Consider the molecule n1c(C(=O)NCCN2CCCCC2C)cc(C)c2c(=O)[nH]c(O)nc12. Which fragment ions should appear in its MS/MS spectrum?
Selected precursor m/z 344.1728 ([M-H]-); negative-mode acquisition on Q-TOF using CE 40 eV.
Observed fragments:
abundant, over 30%: [301.1667]
less abundant, 5 to 30%: [133.0403 / 145.0623 / 158.0376 [C8H4N3O-] / 174.0348 / 189.0566 / 190.0641 [C9H8N3O2-] / 301.1578 / 344.1741 [C17H22N5O3-]]
low abundance, up to 5%: [81.0458 [C4H5N2-] / 301.0274]
Ion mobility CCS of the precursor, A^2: 188.9
